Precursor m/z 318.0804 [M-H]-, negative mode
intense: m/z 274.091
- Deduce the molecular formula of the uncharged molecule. C16H17NO4S
- Formula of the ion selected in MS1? C16H16NO4S-
- Annotate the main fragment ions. 274.091 C15H16NO2S-
- Which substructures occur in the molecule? carboxylic acid; amide; benzene ring; thiophene
- Assigned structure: O=C(CCC1CCCO1)Nc1ccc2sc(C(=O)O)cc2c1
- MS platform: Bruker timsTOF Pro 2
- Energy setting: 20 eV
- CCS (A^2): 262.5
